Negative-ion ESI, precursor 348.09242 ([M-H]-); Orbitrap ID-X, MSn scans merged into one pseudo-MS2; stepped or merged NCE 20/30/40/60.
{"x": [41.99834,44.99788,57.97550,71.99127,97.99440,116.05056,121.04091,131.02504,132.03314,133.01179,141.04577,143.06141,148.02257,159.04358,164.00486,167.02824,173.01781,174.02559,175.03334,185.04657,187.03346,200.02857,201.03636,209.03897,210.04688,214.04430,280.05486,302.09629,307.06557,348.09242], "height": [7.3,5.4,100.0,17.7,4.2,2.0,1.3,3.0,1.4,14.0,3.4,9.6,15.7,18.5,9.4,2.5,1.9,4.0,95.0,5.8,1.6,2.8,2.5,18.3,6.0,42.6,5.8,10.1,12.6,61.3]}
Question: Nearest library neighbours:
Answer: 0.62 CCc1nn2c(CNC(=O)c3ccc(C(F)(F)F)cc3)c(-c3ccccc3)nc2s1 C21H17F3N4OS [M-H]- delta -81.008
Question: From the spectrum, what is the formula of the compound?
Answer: C18H15N5OS
Question: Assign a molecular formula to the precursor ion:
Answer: C18H14N5OS-
Question: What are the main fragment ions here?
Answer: 214.04430 C11H8N3S-; 41.99834 CNO-
Question: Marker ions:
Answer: 41.99834 = cyanate
Question: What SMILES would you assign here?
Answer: c1ccc(C(=O)NCc2c(-c3ccccc3)nc3sc(C)nn23)cn1
Question: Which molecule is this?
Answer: N-({2-METHYL-6-PHENYLIMIDAZO[2,1-B][1,3,4]THIADIAZOL-5-YL}METHYL)PYRIDINE-3-CARBOXAMIDE
